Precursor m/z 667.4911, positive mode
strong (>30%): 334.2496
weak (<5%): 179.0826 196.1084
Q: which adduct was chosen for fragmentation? [2M+H]+. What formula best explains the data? C19H31N3O2. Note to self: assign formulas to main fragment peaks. 334.2496 C19H32N3O2+, 179.0826 C9H11N2O2+. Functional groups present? amide; pyrimidine. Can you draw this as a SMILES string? Cc1nc(=O)[nH]c(C)c1CCC(=O)NC(C)C(C)C1CCCCC1. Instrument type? Bruker timsTOF Pro 2. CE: 20/40/60 eV combined. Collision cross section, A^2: 262.3.
